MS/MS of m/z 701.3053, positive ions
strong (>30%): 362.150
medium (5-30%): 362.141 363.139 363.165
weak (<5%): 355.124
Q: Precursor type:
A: [2M+Na]+
Q: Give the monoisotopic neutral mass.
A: 339.1583
Q: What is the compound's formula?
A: C19H21N3O3
Q: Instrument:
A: Bruker timsTOF Pro 2
Q: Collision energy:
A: 60 eV
Q: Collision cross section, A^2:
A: 260.0
